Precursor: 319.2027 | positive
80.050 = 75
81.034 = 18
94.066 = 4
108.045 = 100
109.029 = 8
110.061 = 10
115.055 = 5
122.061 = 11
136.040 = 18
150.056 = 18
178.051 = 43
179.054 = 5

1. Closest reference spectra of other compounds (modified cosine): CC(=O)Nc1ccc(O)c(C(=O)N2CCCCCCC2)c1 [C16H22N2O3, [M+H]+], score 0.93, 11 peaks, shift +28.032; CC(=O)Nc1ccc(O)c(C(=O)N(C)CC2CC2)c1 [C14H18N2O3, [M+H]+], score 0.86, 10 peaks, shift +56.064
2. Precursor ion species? [M+H]+
3. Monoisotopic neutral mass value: 318.1943
4. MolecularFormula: C18H26N2O3
5. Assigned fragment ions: 178.051 C9H8NO3+, 108.045 C6H6NO+, 80.050 C5H6N+
6. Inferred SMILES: CC(=O)Nc1ccc(O)c(C(=O)N2CCCC2CCC(C)C)c1
7. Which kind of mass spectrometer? Bruker timsTOF Pro 2
8. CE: 60 eV
9. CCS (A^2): 176.1
